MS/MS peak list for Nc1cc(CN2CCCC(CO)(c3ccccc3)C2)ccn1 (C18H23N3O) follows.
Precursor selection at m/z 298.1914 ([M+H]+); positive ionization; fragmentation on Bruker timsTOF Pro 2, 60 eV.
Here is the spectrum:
BEGIN PEAKS
80.0501,100
91.0547,63
96.0815,12
107.0608,29
108.0684,38
115.0542,11
128.0620,17
129.0699,14
END PEAKS
